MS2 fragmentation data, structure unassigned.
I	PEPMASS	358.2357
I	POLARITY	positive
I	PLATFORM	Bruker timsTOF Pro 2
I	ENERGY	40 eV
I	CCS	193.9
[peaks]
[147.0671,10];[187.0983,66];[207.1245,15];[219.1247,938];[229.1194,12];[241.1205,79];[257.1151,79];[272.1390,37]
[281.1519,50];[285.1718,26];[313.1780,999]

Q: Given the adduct [M+H]+, what is the neutral mass? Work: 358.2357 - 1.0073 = 357.2284 Da.
Elemental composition C18H27N7O (+2.0 ppm, RDBE 9), picked from 25 formulas within 10 ppm.
Fragment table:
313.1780 C16H21N6O+, loss of dimethylamine or ethylamine (C2H7N)
281.1519 C15H17N6+, loss of C3H11NO
272.1390 C13H16N6O+, loss of C5H12N
257.1151 C12H13N6O+, loss of C6H15N
241.1205 C12H13N6+, loss of C6H15NO
219.1247 C11H15N4O+, loss of C7H13N3
187.0983 C10H11N4+, loss of C8H17N3O
Observed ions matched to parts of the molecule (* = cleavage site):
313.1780 *CC1CC(OC)CN1c1cc(N2CCc3[nH]ncc3C2)ncn1
281.1519 *CC1CC(*)CN1c1cc(N2CCc3[nH]ncc3C2)ncn1
272.1390 *C(CN(*)c1cc(N2CCc3[nH]ncc3C2)ncn1)OC
Our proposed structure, COC1CC(CN(C)C)N(c2cc(N3CCc4[nH]ncc4C3)ncn2)C1, matches the formula C18H27N7O.
